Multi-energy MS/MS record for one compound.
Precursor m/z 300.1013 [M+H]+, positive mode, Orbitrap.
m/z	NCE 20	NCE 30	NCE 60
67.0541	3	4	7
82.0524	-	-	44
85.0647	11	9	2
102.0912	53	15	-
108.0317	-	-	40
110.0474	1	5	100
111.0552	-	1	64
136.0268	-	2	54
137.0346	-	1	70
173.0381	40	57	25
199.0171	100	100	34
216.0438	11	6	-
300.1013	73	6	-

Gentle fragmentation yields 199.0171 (C7H7N2O3S+) as the main ion, while stronger fragmentation makes 110.0474 (C5H6N2O+) the main ion.
1. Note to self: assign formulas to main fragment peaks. 216.0438 C7H10N3O3S+, 199.0171 C7H7N2O3S+, 173.0381 C6H9N2O2S+, 111.0552 C5H7N2O+, 110.0474 C5H6N2O+, 108.0317 C5H4N2O+, 102.0912 C5H12NO+, 85.0647 C5H9O+
2. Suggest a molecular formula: C12H17N3O4S
3. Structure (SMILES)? CS(=O)(=O)c1ccc(NC(=O)NC2CCOCC2)cn1
